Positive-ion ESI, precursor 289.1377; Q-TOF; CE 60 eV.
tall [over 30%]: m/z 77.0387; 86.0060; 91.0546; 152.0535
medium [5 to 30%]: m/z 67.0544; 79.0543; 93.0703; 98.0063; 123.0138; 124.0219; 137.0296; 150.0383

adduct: [M+H]+
formula: C16H20N2OS
smiles: O=C(NC1(c2nccs2)CCCC1)C1CC2C=CC1C2
